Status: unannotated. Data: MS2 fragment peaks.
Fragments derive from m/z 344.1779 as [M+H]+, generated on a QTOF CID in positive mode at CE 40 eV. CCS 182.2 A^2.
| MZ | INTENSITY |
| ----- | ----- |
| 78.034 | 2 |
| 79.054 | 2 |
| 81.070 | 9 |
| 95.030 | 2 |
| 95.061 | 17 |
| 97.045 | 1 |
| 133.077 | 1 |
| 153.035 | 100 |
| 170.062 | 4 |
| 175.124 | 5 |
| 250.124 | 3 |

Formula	C19H22FN3O2
Smiles	COc1ccc(F)cc1C(=O)NC1CCC(Nc2ccccn2)CC1
